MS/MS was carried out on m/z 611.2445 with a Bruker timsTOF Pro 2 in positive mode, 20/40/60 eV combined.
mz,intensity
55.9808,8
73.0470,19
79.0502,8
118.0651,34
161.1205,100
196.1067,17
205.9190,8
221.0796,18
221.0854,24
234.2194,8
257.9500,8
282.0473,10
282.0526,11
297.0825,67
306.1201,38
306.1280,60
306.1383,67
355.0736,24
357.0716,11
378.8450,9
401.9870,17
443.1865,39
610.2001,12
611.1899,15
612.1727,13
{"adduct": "[2M+H]+", "formula": "C15H19N3O2S", "smiles": "CC(C)C1CN(S(=O)(=O)c2ccn(C)n2)c2ccccc21"}
